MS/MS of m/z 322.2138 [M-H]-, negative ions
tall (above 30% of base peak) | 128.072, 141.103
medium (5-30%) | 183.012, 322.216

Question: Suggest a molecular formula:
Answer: C17H29N3O3
Question: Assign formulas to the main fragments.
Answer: 141.103 C7H13N2O-, 128.072 C6H10NO2-
Question: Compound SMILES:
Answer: CN1CCCCC1C(=O)NC1CC(N(CC(=O)O)CC2CC2)C1
Question: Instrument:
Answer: Bruker timsTOF Pro 2
Question: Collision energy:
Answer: 40 eV
Question: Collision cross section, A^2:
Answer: 191.7
